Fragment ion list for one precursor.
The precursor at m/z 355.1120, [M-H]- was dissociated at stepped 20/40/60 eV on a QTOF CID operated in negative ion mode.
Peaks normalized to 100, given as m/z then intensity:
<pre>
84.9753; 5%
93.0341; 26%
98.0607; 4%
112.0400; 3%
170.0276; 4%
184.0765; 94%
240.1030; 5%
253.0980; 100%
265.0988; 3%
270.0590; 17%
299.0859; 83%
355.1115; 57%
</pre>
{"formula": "C19H20N2O3S", "smiles": "CCC(=O)N1CSCC1C(=O)Nc1cccc(Oc2ccccc2)c1"}
